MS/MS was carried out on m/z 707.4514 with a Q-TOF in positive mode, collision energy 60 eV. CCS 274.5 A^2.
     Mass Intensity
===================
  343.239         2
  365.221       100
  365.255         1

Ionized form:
[2M+Na]+
Neutral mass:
342.2307
Which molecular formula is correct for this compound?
C21H30N2O2
